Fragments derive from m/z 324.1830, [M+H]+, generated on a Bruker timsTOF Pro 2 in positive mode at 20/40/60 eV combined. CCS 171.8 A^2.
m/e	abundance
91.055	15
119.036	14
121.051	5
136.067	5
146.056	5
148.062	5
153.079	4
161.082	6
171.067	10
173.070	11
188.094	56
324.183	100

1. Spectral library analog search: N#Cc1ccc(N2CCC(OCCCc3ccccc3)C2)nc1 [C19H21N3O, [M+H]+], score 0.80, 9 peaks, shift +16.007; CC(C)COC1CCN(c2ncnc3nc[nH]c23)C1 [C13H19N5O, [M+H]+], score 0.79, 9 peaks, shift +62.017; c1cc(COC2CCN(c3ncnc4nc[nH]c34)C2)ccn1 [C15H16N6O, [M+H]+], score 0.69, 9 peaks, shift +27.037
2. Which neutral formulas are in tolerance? C18H21N5O (+3.4 ppm), C15H31ClNO2P (-7.3 ppm), C17H25NO5 (+7.6 ppm), C16H31Cl2NO (-7.9 ppm); 20 CHNOPSFCl formulas within 10 ppm
3. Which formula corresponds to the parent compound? C18H21N5O
4. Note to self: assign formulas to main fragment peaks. 188.094 C9H10N5+, 119.036 C5H3N4+, 91.055 C7H7+
5. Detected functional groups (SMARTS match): benzene ring, pyrrolidine, imidazole, pyrimidine
6. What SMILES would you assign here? c1ccc(CCCOC2CCN(c3ncnc4nc[nH]c34)C2)cc1
